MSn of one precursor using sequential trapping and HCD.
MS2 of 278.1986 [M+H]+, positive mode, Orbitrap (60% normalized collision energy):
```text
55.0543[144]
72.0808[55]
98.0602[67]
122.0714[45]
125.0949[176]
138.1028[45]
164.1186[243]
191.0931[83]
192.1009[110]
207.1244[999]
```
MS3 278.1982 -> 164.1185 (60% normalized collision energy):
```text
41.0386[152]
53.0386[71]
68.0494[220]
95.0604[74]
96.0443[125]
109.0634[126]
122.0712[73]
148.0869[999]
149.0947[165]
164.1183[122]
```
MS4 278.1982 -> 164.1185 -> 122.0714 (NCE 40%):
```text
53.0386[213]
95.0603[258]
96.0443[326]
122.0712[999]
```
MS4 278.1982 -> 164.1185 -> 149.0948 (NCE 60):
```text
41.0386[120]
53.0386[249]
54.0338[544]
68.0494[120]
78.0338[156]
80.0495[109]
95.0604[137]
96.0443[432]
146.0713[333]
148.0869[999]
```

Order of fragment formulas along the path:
C14H24N5O+ -(C5H10N2O)-> C9H14N3+ -(C3H6)-> C6H8N3+
C14H24N5O+ -(C5H10N2O)-> C9H14N3+ -(CH3)-> C8H11N3+
Proposed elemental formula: C14H23N5O. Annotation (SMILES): CC(C)c1nnc2n1CC(NC(=O)N1CCCC1)CC2.
